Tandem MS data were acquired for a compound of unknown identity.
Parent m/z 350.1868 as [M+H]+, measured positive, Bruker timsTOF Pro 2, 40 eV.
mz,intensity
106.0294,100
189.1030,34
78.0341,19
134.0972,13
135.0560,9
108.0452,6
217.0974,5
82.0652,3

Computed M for [M+H]+: 350.1868 - 1.0073 = 349.1795
Considering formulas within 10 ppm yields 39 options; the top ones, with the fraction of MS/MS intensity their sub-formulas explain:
C21H23N3O2 +1.4 ppm, 96%
C18H24FN3O3 -1.9 ppm, 96%
C11H21F2N9O2 +2.6 ppm, 98%
C14H20FN9O +5.8 ppm, 98%
C18H27N3O2S -8.2 ppm, 96%
Tied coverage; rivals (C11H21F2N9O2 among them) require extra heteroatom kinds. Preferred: C21H23N3O2, +1.4 ppm, RDBE 12.
Top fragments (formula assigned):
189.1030 C11H13N2O+, loss of C10H11NO
135.0560 C7H7N2O+, loss of C14H17NO
134.0972 C9H12N+, loss of C12H12N2O2
106.0294 C6H4NO+, loss of C15H20N2O
78.0341 C5H4N+, loss of C16H20N2O2
Top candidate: 2-methyl-1-[1-(pyridine-3-carbonyl)piperidine-4-carbonyl]-2,3-dihydro-1H-indole, C21H23N3O2, SMILES CC1Cc2ccccc2N1C(=O)C1CCN(C(=O)c2cccnc2)CC1
